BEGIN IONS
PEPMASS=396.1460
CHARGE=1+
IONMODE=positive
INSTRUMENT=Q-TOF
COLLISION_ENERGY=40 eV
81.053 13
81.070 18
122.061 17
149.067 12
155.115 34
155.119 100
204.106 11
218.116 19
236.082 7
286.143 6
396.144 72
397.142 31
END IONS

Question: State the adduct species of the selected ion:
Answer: [M+Na]+
Question: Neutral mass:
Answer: 373.1572
Question: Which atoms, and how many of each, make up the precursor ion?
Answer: C18H23N5NaO2S+
Question: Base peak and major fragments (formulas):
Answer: 155.119 C8H15N2O+, 149.067 C6H10N2NaO+, 122.061 C7H8NO+
Question: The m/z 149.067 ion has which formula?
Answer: C6H10N2NaO+
Question: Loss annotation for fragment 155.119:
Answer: C10H8N3NaOS
Question: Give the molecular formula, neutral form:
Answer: C18H23N5O2S
Question: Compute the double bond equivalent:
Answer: 10
Question: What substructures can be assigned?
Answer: amide, tertiary amine, benzene ring, pyrrolidine
Question: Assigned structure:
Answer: c1cc(NC(=O)c2nnc(CN3CCCC3C(=O)N(C)C)s2)ccc1C
